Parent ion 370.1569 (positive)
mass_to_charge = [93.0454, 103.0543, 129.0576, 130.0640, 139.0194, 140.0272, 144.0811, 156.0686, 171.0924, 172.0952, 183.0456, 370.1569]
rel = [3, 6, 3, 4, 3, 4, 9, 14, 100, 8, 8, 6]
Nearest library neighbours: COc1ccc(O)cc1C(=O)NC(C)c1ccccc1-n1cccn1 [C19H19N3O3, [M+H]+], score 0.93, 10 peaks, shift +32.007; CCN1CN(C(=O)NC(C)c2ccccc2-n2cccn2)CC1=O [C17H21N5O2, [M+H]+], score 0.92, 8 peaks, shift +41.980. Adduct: [M+H]+. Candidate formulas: C20H20FN3O3 (+2.0 ppm), C17H25Cl2N5 (+2.5 ppm), C12H19N9O5 (-3.5 ppm), C15H29ClFN3S2 (+5.6 ppm), C25H20FNO (-8.9 ppm); 77 CHNOPSFCl formulas within 10 ppm. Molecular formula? C20H20FN3O3. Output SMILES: n1cccn1-c1ccccc1C(C)NC(=O)c1c(F)ccc(OC)c1OC. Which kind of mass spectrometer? Bruker timsTOF Pro 2. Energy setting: 20/40/60 eV combined. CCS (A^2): 185.2.
